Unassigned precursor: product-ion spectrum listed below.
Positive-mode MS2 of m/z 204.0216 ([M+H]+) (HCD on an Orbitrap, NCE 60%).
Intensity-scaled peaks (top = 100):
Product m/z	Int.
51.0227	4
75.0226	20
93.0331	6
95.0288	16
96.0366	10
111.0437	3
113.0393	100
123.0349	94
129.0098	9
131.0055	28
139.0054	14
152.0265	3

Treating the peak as [M+H]+ leaves a neutral of 204.0216 - 1.0073 = 203.0143 Da.
Searched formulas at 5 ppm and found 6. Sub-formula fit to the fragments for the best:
C6H3F2N3O3 +0.4 ppm, 50%
C7H7FNO3P -2.1 ppm, 65%
C8H7ClFNO2 -3.0 ppm, 65%
C10H6NO2P +3.5 ppm, 14%
Tie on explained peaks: C8H7ClFNO2 vs C7H7FNO3P. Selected C8H7ClFNO2 at -3.0 ppm, RDBE 5.
Consistent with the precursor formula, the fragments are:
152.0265 C8H7ClN+, loss of FHO2
131.0055 C6H5ClF+, loss of C2H3NO2
96.0366 C6H5F+, loss of C2H3ClNO2
95.0288 C6H4F+, loss of C2H4ClNO2
75.0226 C6H3+, loss of C2H5ClFNO2
Structure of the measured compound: 4-Chloro-3-fluoro-DL-phenylglycine, C8H7ClFNO2, c1(Cl)ccc(C(N)C(=O)O)cc1F.
